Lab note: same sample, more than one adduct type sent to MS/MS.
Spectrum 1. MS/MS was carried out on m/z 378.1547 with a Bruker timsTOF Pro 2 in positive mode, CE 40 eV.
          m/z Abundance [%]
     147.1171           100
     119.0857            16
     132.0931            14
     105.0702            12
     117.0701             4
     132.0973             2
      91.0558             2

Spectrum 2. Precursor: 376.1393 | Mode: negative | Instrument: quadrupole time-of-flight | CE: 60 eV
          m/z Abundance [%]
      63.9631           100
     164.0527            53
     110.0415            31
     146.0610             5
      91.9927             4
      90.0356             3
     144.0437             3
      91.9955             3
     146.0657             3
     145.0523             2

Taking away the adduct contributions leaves 377.1474 from 378.1547 as [M+H]+; 377.1466 from 376.1393 as [M-H]-.
Based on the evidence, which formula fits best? C20H24FNO3S
What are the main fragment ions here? from the [M+H]+ precursor, 147.1171 C11H15+; 132.0931 C10H12+; 119.0857 C9H11+; 117.0701 C9H9+
Identify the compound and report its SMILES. CC(C(=O)Nc1ccccc1F)S(=O)(=O)Cc1ccc(C(C)(C)C)cc1
